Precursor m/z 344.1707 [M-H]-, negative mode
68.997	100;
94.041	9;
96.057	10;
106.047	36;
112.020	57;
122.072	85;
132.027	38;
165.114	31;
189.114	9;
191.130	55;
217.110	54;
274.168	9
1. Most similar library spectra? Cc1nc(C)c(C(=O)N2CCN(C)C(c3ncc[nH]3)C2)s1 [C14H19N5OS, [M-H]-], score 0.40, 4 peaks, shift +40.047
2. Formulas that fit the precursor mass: C15H22F3N5O (+1.0 ppm), C16H31Cl2F2N (-6.3 ppm), C11H27N3O9 (+9.4 ppm); 39 CHNOPSFCl formulas within 10 ppm
3. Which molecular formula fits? C15H22F3N5O
4. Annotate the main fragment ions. 217.110 C11H13N4O-; 191.130 C10H15N4-; 122.072 C6H8N3-; 112.020 C5H3FNO-; 68.997 CF3-
5. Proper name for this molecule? 3-{5H,6H,7H-pyrrolo[2,1-c][1,2,4]triazol-3-yl}-N-[(2S)-1,1,1-trifluorobutan-2-yl]piperidine-1-carboxamide
6. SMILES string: CCC(NC(=O)N1CCCC(c2nnc3n2CCC3)C1)C(F)(F)F
7. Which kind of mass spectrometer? Bruker timsTOF Pro 2
8. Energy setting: 40 eV
9. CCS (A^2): 175.9
